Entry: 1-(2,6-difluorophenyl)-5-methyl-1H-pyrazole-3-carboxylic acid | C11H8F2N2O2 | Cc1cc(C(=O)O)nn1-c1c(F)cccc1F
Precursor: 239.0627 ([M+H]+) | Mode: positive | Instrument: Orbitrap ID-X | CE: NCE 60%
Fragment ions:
+++, >30%: 125.019 / 140.030 / 152.030 / 178.034
++, 5-30%: 54.034 / 154.046 / 239.063
